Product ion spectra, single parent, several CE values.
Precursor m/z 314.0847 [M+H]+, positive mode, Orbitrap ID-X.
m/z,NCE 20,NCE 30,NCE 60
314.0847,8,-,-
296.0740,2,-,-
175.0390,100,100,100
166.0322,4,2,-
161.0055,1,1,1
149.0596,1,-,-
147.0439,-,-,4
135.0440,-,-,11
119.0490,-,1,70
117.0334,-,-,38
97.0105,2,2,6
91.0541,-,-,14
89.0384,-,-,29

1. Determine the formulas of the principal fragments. 175.0390 C10H7O3+; 135.0440 C8H7O2+; 119.0490 C8H7O+; 117.0334 C8H5O+; 91.0541 C7H7+; 89.0384 C7H5+
2. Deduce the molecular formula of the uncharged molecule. C17H15NO3S
3. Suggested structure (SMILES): COc1cccc2cc(C(=O)Nc3ccccc3SC)oc12
